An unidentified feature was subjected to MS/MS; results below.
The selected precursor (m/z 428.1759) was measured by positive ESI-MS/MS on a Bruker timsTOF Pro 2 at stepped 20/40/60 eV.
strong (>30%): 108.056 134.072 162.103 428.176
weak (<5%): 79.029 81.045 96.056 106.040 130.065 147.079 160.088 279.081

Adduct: [M+H]+
Neutral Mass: 427.1678
Precursor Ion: C21H26N5O3S+
Fragments: 162.103 C9H12N3+; 134.072 C7H8N3+; 130.065 C9H8N+; 108.056 C5H6N3+; 79.029 C4H3N2+
Formula: C21H25N5O3S
Rdbe: 12
Groups: tertiary amine; aniline nitrogen; benzene ring; piperidine; pyrimidine
Smiles: CN(Cc1coc(-c2ccc(S(C)(=O)=O)cc2)n1)C1CCN(c2ncccn2)CC1
